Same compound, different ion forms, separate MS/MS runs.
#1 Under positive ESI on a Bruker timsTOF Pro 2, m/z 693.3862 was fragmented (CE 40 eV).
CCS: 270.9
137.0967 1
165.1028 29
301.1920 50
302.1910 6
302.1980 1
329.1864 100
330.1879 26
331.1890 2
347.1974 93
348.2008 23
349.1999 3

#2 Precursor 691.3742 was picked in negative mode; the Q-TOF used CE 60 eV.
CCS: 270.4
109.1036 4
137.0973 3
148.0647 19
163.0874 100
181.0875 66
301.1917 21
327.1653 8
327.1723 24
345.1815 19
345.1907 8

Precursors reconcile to 346.1895 from 693.3862 as [2M+H]+, 346.1907 from 691.3742 as [2M-H]-.
1. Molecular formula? C19H26N2O4
2. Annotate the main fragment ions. from the [2M+H]+ precursor, 347.1974 C19H27N2O4+; 329.1864 C19H25N2O3+; 301.1920 C18H25N2O2+; 165.1028 C9H13N2O+
3. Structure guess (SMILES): CC(=O)N(C)c1ccc(NC(=O)CC2(C(=O)O)CCCCCC2)cc1
